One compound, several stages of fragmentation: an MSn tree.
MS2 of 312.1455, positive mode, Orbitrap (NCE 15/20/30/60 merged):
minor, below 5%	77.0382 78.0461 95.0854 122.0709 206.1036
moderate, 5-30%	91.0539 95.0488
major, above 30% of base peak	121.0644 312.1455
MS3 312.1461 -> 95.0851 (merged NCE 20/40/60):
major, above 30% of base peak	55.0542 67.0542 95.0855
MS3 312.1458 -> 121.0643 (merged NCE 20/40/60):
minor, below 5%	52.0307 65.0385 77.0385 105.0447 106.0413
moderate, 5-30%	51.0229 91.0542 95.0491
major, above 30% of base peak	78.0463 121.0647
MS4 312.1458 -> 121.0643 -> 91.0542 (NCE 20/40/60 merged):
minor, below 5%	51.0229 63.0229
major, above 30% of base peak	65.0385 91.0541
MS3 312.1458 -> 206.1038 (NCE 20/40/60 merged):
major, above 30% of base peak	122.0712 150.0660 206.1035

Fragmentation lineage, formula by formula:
C16H18N5O2+ -(C9H7N5O2)-> C7H11+
C16H18N5O2+ -(C8H9N5O)-> C8H9O+ -(CH2O)-> C7H7+
C16H18N5O2+ -(C7H6O)-> C9H12N5O+
Q: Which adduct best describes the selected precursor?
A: [M+H]+
Q: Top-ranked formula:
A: C16H17N5O2
Q: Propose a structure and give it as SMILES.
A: COc1ccc(Cc2noc(C3CCc4ncnn4C3)n2)cc1
